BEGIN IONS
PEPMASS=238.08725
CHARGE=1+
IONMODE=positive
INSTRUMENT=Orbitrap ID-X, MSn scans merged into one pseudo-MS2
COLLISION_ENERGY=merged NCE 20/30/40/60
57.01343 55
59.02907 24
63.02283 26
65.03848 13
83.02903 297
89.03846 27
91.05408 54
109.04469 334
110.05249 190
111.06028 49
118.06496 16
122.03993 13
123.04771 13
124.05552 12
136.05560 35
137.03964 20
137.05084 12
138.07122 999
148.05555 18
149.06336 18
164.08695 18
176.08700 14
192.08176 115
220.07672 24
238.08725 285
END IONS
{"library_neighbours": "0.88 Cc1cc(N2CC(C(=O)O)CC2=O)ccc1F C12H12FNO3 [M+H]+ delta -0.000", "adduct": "[M+H]+", "formula": "C12H12FNO3", "fragments": "192.08176 C11H11FNO+, 138.07122 C8H9FN+, 110.05249 C7H7F+, 109.04469 C7H6F+, 91.05408 C7H7+", "smiles": "Cc1ccc(N2CC(C(=O)O)CC2=O)cc1F"}
